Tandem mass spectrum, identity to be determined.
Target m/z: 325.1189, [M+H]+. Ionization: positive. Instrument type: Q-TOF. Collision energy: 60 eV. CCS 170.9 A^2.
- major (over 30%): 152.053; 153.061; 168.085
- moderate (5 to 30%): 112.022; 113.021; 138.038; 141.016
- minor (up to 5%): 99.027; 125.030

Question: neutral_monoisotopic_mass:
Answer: 324.1108
Question: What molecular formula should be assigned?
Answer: C16H18F2N2OS
Question: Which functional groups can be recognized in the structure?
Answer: amide; benzene ring; thiazole; aryl fluoride
Question: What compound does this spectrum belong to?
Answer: N-[2-(4-tert-butyl-1,3-thiazol-2-yl)ethyl]-2,6-difluorobenzamide
Question: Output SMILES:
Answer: CC(C)(C)c1csc(CCNC(=O)c2c(F)cccc2F)n1
